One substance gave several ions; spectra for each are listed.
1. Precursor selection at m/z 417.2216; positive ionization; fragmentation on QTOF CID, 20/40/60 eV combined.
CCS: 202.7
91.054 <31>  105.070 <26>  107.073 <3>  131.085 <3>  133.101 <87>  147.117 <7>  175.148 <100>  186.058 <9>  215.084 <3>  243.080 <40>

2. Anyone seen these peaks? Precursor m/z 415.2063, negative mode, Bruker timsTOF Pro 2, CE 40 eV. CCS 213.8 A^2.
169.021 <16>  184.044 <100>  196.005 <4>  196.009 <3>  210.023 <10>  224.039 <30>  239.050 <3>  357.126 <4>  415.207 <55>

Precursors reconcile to 416.2143 from 417.2216 as [M+H]+; 416.2136 from 415.2063 as [M-H]-.
FORMULA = C23H32N2O3S
FRAGMENTS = from the [M+H]+ precursor, 186.058 C8H12NO2S+; 175.148 C13H19+; 133.101 C10H13+; 105.070 C8H9+; 91.054 C7H7+
SMILES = Cc1ccc(S(C)(=O)=O)cc1NC(=O)CNC(c1ccc(C(C)C)cc1)C(C)C
